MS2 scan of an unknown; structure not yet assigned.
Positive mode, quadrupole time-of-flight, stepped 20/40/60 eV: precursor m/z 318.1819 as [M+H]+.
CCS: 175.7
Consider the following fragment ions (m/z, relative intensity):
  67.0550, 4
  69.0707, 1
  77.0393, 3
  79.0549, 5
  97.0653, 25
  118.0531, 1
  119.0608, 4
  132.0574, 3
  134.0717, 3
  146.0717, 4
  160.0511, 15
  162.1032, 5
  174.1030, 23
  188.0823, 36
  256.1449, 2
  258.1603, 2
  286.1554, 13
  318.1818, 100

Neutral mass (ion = [M+H]+): 318.1819 - 1.0073 = 317.1746 Da.
Against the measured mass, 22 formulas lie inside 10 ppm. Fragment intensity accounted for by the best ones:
C17H23N3O3 +2.2 ppm, 100%
C15H28NO4P -3.1 ppm, 100%
C16H28ClNO3 -3.6 ppm, 98%
C13H27F3NO2P +4.6 ppm, 78%
C15H20FN7 -5.7 ppm, 91%
Rather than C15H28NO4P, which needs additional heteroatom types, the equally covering C17H23N3O3 is selected (+2.2 ppm, RDBE 8).
Annotated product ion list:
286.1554 C16H20N3O2+, loss of methanol (CH4O)
188.0823 C10H10N3O+, loss of C7H14O2
174.1030 C10H12N3+, loss of C7H12O3
160.0511 C8H6N3O+, loss of C9H18O2
97.0653 C6H9O+, loss of C11H15N3O2
Formula C17H23N3O3 - structure CCn1c(NC(=O)C2(COC)CCOCC2)nc2ccccc21.
